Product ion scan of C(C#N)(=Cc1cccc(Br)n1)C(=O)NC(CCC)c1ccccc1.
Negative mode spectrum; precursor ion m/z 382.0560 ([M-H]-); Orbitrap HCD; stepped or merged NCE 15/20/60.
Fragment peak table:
78.9184|100% 206.9558|99%
